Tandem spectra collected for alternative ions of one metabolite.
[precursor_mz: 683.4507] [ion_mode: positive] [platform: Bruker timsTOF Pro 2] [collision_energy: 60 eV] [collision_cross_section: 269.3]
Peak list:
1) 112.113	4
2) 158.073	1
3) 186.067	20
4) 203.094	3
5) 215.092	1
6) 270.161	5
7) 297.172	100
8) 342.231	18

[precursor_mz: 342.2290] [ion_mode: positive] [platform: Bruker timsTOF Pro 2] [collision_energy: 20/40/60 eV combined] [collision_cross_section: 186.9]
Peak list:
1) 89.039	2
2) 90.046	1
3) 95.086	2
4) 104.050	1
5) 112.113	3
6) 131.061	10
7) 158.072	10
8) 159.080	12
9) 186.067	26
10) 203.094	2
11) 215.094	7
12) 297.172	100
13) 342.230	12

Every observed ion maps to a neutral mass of 341.2217 from 683.4507 as [2M+H]+, 341.2217 from 342.2290 as [M+H]+.
Empirical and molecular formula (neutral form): C19H27N5O
Annotated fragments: from the [M+H]+ precursor, 297.172 C17H21N4O+, 215.094 C11H11N4O+, 186.067 C10H8N3O+, 159.080 C11H11O+, 158.072 C9H8N3+
Structure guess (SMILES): CCC1(N(C)C)CCN(C(=O)Cc2ccc(-n3cnnc3)cc2)CC1
Which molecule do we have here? 1-[4-(dimethylamino)-4-ethylpiperidin-1-yl]-2-[4-(4H-1,2,4-triazol-4-yl)phenyl]ethan-1-one
